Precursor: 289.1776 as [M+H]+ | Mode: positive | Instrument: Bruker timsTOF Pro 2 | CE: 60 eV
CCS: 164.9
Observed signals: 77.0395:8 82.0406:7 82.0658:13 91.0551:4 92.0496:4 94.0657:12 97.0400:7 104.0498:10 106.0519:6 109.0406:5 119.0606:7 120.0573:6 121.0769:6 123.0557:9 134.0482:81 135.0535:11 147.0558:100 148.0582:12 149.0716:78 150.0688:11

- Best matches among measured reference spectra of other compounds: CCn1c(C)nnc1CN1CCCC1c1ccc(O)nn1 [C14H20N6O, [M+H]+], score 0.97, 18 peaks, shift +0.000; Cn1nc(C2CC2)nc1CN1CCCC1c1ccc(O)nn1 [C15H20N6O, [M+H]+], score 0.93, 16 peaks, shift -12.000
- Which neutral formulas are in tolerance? C16H23F3O (+0.8 ppm), C14H20N6O (+1.6 ppm), C11H21FN6O2 (-2.4 ppm), C8H22F2N6O3 (-6.3 ppm); 14 CHNOPSFCl formulas within 10 ppm
- From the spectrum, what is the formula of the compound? C14H20N6O
- PRECURSOR_FORMULA: C14H21N6O+
- Write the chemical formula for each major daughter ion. 149.0716 C8H9N2O+, 147.0558 C8H7N2O+, 123.0557 C6H7N2O+, 119.0606 C7H7N2+, 104.0498 C7H6N+, 97.0400 C4H5N2O+, 82.0658 C5H8N+, 82.0406 C3H4N3+
- Please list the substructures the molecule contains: tertiary amine, pyrrolidine
- What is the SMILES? CC(C)n1ncnc1CN1CCCC1c1ccc(O)nn1
